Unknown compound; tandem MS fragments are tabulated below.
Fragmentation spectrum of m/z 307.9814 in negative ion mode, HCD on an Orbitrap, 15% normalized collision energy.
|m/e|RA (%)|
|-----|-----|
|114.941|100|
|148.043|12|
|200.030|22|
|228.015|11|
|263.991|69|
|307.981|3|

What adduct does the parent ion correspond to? [M-H]-. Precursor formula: C10H11ClNO4S2-. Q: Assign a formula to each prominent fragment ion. 263.991 C9H11ClNO2S2-; 148.043 C5H10NO2S-; 114.941 C4ClS-. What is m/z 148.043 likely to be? C5H10NO2S-. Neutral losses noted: CO2 (carbon dioxide) to 263.991. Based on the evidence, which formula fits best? C10H12ClNO4S2. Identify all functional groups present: carboxylic acid, sulfonamide, piperidine, thiophene, aryl chloride. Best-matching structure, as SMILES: O=C(O)c1cc(S(=O)(=O)N2CCCCC2)sc1Cl.
